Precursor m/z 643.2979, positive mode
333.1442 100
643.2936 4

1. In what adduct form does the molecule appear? [2M+Na]+
2. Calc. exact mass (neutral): 310.1542
3. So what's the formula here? C16H18N6O
4. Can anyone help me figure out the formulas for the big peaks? 333.1442 C16H18N6NaO+
5. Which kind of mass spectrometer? Bruker timsTOF Pro 2
6. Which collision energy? stepped 20/40/60 eV
7. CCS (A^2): 230.7
